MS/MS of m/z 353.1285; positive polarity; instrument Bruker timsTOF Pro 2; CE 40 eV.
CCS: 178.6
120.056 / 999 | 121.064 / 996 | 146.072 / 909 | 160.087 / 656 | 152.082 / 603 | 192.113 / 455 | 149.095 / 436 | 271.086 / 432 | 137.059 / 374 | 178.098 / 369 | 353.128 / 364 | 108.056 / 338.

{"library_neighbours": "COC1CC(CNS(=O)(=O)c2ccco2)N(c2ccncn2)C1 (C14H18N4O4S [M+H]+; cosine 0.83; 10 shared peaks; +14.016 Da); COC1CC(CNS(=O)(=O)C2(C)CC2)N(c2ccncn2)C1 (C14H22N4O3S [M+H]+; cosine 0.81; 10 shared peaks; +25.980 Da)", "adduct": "[M+H]+", "formula": "C15H20N4O4S", "precursor_ion": "C15H21N4O4S+", "smiles": "COC1CC(CNS(=O)(=O)c2ccc(C)o2)N(c2ccncn2)C1"}
